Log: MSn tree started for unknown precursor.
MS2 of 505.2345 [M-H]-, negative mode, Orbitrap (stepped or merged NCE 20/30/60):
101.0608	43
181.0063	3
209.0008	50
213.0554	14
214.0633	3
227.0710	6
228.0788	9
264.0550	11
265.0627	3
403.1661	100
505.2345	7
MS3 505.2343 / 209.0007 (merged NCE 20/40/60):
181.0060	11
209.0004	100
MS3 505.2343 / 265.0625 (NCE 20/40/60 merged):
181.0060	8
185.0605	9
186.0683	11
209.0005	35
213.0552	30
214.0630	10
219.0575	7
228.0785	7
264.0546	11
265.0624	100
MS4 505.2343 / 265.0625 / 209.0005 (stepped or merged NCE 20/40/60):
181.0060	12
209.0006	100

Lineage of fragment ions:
C28H38ClO6-, minus C14H24O3 gives C14H14ClO3-, minus C4H8 gives C10H6ClO3-
{"formula": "C28H39ClO6", "class": "Organooxygen compounds / Carbonyl compounds", "name": "Cylindrol A4", "smiles": "CC(=CCc1c(O)c(Cl)c(C)c(C=O)c1O)C(CC1(C)C(C)CCC(=O)C1C)OC(=O)CC(C)C"}
